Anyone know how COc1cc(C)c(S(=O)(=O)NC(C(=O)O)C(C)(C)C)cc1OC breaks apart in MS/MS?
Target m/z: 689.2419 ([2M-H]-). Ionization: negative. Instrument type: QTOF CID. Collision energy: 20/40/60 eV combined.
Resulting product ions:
+++ (30-100%): 344.1175. ++ (5-30%): 215.0386. + (0-5%): 151.0763	230.0494.
